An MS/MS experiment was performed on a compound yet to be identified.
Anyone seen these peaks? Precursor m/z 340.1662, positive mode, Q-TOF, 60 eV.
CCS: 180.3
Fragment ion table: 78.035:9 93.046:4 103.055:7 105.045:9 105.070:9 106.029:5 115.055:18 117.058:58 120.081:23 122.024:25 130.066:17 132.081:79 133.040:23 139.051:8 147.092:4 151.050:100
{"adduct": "[M+H]+", "neutral_mass": "339.1583", "precursor_ion": "C19H22N3O3+", "formula": "C19H21N3O3", "rdbe": "11", "smiles": "c1cc(C(=O)OCC)cnc1N1CCc2c(cccc2NC(C)=O)C1"}
